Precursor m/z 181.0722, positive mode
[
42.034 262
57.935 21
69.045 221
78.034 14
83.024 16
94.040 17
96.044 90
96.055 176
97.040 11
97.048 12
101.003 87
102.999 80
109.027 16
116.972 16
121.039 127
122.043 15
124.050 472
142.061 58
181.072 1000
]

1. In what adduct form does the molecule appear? [M+H]+
2. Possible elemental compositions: C7H8N4O2 (+1.1 ppm), C7H16OS2 (+3.7 ppm)
3. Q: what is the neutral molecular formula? C7H8N4O2
4. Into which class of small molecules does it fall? Purines and purine derivatives
5. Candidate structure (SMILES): Cn1c(=O)c2[nH]cnc2n(C)c1=O
6. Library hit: theophylline
7. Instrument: Orbitrap ID-X
8. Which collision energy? NCE 20/45/60 merged
